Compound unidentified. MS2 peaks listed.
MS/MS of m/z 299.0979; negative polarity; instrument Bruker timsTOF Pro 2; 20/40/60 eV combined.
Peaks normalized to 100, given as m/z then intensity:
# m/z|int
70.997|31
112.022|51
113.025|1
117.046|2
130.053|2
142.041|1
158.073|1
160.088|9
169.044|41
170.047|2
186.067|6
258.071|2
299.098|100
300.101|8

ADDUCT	[M-H]-
NEUTRAL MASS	300.1045
PRECURSOR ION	C15H15N4OS-
FRAGMENTS	186.067 C10H8N3O-, 169.044 C7H9N2OS-, 160.088 C9H10N3-, 112.022 C5H6NS-
FORMULA	C15H16N4OS
RDBE	10
GROUPS	amide, benzene ring, imidazole, thiazole
SMILES	Cc1nc(C)c(C(=O)N(C)Cc2nc3ccccc3[nH]2)s1
NAME	N-[(1H-1,3-benzodiazol-2-yl)methyl]-N,2,4-trimethyl-1,3-thiazole-5-carboxamide
